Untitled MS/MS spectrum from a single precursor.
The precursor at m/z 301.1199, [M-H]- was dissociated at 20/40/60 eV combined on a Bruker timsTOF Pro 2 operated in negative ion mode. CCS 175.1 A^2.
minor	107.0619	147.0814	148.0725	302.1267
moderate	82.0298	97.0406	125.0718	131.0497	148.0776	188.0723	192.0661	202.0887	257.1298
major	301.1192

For [M-H]- the neutral molecule weighs 301.1199 + 1.0073 = 302.1272.
41 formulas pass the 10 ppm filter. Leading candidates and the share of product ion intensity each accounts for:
C9H18N8O2S -0.6 ppm, 97%
C16H18N2O4 +1.7 ppm, 97%
C10H19N6O3P +5.1 ppm, 97%
C9H15FN8O3 +6.8 ppm, 97%
Result: C16H18N2O4 (+1.7 ppm, RDBE 9). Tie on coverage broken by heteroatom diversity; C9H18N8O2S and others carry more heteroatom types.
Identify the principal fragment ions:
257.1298 C15H17N2O2-, loss of carbon dioxide (CO2)
192.0661 C10H10NO3-, loss of C6H7NO
188.0723 C11H10NO2-, loss of C5H7NO2
148.0776 C9H10NO-, loss of C7H7NO3
131.0497 C9H7O-, loss of C7H10N2O3
125.0718 C6H9N2O-, loss of C10H8O3
107.0619 C6H7N2-, loss of C10H10O4
97.0406 C4H5N2O-, loss of C12H12O3
82.0298 C4H4NO-, loss of C12H13NO3
Matched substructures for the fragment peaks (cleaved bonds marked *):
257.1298 *c1ccc(CCC(=O)NCc2cc(CC)no2)cc1
192.0661 *NC(=O)CCc1ccc(C(=O)O)cc1
188.0723 *CNC(=O)CCc1ccc(C(*)=O)cc1
148.0776 *NC(=O)CCc1ccc(*)cc1
It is 4-(2-{[(3-ethyl-1,2-oxazol-5-yl)methyl]carbamoyl}ethyl)benzoic acid, C16H18N2O4; SMILES string CCc1cc(CNC(=O)CCc2ccc(C(=O)O)cc2)on1.
